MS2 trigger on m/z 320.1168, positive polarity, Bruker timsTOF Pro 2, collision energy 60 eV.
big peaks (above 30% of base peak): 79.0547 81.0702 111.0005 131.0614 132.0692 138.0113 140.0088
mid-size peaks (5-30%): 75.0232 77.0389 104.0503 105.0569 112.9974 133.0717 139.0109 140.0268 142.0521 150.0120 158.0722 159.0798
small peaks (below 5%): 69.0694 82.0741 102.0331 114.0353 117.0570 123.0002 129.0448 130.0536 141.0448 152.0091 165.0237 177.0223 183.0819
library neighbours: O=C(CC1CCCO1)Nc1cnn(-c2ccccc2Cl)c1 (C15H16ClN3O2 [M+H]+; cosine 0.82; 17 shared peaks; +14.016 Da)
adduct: [M+H]+
candidate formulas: C12H19FN3O4P (-0.6 ppm), C16H18ClN3O2 (+2.4 ppm), C9H20F2N3O5P (-4.2 ppm), C9H20F3N5S2 (-5.3 ppm); 54 CHNOPSFCl formulas within 10 ppm
formula: C16H18ClN3O2
fragments: 142.0521 C9H6N2+; 111.0005 C6H4Cl+; 81.0702 C6H9+; 79.0547 C6H7+; 77.0389 C6H5+
smiles: CC1CC(C(=O)Nc2cnn(-c3ccccc3Cl)c2)CCO1
